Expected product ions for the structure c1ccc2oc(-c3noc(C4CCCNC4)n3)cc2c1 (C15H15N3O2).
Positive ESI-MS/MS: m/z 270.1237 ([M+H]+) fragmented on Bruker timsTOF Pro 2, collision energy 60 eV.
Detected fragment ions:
| m/z | rel. int. | ion |
|---|---|---|
| 157.040 | 6 | C9H5N2O+ |
| 131.049 | 2 |  |
| 129.044 | 4 |  |
| 104.050 | 8 |  |
| 84.081 | 100 | C5H10N+ |
| 82.065 | 7 | C5H8N+ |
| 80.050 | 5 |  |
| 77.039 | 3 | C6H5+ |
Collision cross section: 169.2
